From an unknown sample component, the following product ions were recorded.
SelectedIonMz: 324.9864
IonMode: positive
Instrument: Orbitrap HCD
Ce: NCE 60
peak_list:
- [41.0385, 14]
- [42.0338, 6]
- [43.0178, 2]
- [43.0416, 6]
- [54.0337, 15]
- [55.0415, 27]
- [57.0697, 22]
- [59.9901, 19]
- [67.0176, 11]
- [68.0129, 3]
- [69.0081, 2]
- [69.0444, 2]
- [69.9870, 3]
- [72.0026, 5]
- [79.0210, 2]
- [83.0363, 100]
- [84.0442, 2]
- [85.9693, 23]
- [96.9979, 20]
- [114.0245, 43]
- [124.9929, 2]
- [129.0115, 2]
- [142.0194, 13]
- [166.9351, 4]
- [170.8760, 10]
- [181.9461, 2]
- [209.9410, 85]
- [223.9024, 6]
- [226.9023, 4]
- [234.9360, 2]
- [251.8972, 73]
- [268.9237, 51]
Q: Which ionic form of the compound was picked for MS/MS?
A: [M+H]+
Q: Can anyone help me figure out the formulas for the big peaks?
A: 268.9237 C5H6IN2OS+, 251.8972 C5H3INOS+, 114.0245 C4H6N2S+
Q: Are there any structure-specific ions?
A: 57.0697 = butyl cation
Q: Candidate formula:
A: C9H13IN2OS
Q: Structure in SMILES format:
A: CCCCSc1nc(=O)c(I)c(C)[nH]1
Q: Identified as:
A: 2-(butylsulfanyl)-5-iodo-6-methyl-4-pyrimidinol
